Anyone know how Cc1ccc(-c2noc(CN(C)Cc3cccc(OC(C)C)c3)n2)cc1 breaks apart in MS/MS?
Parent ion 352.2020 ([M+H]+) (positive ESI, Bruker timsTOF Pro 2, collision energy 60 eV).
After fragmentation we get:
[149.096,6];[107.050,100];[79.054,8];[77.039,20]
CCS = 194.2
